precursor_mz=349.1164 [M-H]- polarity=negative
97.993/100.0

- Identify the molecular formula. C16H22N4OS2
- Output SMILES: c1(C(C)(C)C)cnc(NC(=O)NC2(c3nccs3)CCCC2)s1
- Which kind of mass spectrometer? Bruker timsTOF Pro 2
- Collision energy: 60 eV
- Collision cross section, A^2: 213.7
